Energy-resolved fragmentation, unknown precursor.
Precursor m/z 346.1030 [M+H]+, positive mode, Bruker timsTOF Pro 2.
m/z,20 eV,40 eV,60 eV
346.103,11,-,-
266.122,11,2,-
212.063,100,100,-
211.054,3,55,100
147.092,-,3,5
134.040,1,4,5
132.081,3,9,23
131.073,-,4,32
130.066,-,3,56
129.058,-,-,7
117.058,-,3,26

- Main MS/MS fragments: 266.122 C17H15FN2+, 211.054 C9H11N2O2S+, 132.081 C9H10N+, 131.073 C9H9N+, 130.066 C9H8N+
- Which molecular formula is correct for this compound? C17H16FN3O2S
- Compound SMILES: N#Cc1ccc(CN2CCCc3ccc(S(N)(=O)=O)cc32)c(F)c1
